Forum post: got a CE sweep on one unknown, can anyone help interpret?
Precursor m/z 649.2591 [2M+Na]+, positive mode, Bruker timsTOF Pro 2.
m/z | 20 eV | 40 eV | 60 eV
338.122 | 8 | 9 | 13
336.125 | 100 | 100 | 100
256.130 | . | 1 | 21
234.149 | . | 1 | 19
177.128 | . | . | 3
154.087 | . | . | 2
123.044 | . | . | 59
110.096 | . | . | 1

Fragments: 336.125 C15H23NNaO4S+, 256.130 C14H19NNaO2+, 234.149 C14H20NO2+, 123.044 C7H7O2+
Formula: C15H23NO4S
Smiles: Cc1cc(C)c(C(=O)N(C)C2CCCCC2S(C)(=O)=O)o1
Name: N-(2-methanesulfonylcyclohexyl)-N,3,5-trimethylfuran-2-carboxamide
